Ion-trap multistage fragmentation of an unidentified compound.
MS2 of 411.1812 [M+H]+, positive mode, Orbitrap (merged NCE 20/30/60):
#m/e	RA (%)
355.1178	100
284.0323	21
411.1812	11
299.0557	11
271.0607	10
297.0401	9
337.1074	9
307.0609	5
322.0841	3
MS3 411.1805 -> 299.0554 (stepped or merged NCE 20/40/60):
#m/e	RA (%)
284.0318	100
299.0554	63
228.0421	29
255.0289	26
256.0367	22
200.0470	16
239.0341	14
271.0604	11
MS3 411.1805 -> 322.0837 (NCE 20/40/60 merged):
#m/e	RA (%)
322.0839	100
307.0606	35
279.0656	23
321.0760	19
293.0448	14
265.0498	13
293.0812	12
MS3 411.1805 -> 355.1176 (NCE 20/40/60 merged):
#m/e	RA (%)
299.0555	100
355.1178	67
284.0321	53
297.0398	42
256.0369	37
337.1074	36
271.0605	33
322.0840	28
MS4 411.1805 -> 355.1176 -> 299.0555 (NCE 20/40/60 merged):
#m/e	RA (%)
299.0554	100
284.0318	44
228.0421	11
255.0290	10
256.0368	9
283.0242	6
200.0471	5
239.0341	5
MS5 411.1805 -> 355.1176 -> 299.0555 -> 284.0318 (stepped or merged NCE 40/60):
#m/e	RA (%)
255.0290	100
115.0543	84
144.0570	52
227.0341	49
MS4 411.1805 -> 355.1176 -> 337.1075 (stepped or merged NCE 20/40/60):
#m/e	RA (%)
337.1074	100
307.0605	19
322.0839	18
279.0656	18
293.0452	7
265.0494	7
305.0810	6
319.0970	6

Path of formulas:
C24H27O6+ -(C8H16)-> C16H11O6+
C24H27O6+ -(C5H13O)-> C19H14O5+
C24H27O6+ -(C4H8)-> C20H19O6+ -(C4H8)-> C16H11O6+ -(CH3)-> C15H8O6+
C24H27O6+ -(C4H8)-> C20H19O6+ -(H2O)-> C20H17O5+
formula	C24H26O6
class	Benzopyrans / 1-benzopyrans
smiles	COc1c(O)cc2c(=O)c3c(O)cc(O)c(CC=C(C)C)c3oc2c1CC=C(C)C
name	Cratoxyarborenone E
